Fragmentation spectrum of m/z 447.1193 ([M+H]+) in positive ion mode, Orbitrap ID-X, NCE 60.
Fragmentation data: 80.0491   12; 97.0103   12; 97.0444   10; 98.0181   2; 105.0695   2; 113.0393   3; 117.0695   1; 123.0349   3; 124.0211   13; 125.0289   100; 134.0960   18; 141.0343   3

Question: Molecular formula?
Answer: C22H23FN2O3S2
Question: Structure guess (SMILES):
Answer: COc1ccc(F)cc1S(=O)(=O)NCC(c1cccs1)N1CCc2ccccc2C1
